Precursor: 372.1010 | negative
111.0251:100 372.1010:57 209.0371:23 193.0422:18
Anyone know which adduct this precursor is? [M-H]-. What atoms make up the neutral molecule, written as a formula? C18H16FN3O5. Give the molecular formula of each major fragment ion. 111.0251 C6H4FO-. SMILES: N(C(=O)COc1ccc(F)cc1)c1nonc1-c1ccc(OC)c(OC)c1. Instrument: Bruker timsTOF Pro 2. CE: 20 eV. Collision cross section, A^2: 181.6.
